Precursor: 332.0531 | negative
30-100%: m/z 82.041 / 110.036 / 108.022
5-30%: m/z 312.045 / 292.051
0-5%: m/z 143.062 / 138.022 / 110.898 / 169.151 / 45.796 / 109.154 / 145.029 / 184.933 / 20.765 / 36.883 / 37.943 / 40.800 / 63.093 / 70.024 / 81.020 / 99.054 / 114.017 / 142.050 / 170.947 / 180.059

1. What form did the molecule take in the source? [M-H]-
2. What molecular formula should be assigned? C12H11ClF3N5O
3. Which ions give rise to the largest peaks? 312.045 C12H9ClF2N5O-; 110.036 C4H4N3O-; 82.041 C3H4N3-
4. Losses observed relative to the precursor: FH (hydrogen fluoride) to 312.045
5. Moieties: pyridine, morpholine, trifluoromethyl, aryl chloride
6. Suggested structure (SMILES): FC(F)(F)c1cnc(N2CCOCC2c2nc[nH]n2)c(Cl)c1
7. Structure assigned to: 4-[3-chloro-5-(trifluoromethyl)pyridin-2-yl]-3-(1H-1,2,4-triazol-3-yl)morpholine
8. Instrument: Bruker timsTOF Pro 2
9. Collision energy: stepped 20/40/60 eV
10. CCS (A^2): 238.1
